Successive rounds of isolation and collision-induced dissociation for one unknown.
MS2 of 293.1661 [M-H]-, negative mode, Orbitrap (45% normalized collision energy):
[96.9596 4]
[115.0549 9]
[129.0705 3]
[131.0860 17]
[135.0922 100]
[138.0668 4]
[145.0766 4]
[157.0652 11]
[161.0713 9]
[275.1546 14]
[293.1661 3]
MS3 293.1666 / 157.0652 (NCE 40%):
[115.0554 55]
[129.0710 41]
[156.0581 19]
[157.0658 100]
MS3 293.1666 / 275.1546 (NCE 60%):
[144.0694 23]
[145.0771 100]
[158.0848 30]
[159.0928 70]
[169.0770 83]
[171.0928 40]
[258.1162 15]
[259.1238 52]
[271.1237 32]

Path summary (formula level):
C19H21N2O-, minus C8H12N2 gives C11H9O-
C19H21N2O-, minus H2O gives C19H19N2-
Identify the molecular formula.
C19H22N2O
Top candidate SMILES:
Cc1cc(C)c(NC(=O)C2CC2c2ccccc2C)c(C)n1
